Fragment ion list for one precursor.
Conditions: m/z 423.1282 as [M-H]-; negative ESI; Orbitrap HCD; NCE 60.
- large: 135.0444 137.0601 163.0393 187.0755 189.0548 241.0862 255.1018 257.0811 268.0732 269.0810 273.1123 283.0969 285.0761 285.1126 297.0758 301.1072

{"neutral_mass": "424.1369", "precursor_ion": "C20H23O10-", "fragments": "297.0758 C17H13O5-, 285.0761 C16H13O5-, 269.0810 C16H13O4-, 137.0601 C8H9O2-, 135.0444 C8H7O2-", "formula": "C20H24O10", "rdbe": "9", "class": "Lipids and lipid-like molecules / Prenol lipids", "groups": "lactone; ketone; alcohol; epoxide", "smiles": "CC1=CC(=O)C(O)C2(C)C1CC1OC(=O)C(O)C3(O)C4(CO4)C(O)C4(O)OCC13C42", "name": "Pasakbumin b", "reported_from": "Eurycoma longifolia"}
